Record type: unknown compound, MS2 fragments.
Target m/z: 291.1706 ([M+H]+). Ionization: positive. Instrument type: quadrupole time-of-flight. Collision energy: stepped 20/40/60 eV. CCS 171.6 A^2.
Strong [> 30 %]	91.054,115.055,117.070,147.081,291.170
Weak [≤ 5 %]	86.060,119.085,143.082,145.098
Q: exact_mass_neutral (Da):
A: 290.1630
Q: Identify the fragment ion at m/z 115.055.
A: C9H7+
Q: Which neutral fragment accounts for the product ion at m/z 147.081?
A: C6H12N2O2
Q: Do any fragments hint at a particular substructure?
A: 91.054 = benzyl/tropylium
Q: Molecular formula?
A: C16H22N2O3
Q: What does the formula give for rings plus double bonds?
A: 7
Q: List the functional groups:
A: amide; tertiary amine; benzene ring; morpholine
Q: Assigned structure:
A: CNC(=O)C1CN(Cc2cccc3c2CCOC3)CCO1
